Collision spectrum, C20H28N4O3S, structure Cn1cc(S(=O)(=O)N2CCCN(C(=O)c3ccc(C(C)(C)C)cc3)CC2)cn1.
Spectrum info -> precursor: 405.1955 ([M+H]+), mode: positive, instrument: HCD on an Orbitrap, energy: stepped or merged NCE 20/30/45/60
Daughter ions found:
91.0538: 0.04; 105.0694: 0.04; 131.0601: 0.07; 146.0723: 0.09; 161.0959: 1.00 C11H13O+; 201.1386: 0.09 C13H17N2+; 335.1147: 0.04; 405.1944: 0.43 C20H29N4O3S+
